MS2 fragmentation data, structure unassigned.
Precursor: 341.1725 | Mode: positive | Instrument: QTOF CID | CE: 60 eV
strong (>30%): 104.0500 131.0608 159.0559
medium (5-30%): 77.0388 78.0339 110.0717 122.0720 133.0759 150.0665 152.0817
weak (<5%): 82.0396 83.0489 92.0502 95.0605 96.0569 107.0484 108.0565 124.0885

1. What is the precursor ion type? [M+H]+
2. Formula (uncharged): C17H20N6O2
3. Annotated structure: Cc1ccc2ncc(C(=O)N(C)CC3OCCC3c3ncn[nH]3)n2c1
